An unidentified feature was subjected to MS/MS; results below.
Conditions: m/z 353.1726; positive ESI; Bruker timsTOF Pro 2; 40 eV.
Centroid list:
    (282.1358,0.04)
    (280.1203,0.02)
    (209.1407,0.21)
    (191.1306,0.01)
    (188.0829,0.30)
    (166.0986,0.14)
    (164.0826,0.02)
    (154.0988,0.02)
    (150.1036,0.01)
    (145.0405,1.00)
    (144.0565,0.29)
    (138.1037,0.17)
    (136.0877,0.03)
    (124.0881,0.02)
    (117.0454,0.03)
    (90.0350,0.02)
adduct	[M+H]+
formula	C18H20N6O2
groups	amide; aniline nitrogen; benzene ring; morpholine; pyrazole; pyrimidine
smiles	CN(C)c1nccc(C2CN(C(=O)c3n[nH]c4ccccc34)CCO2)n1
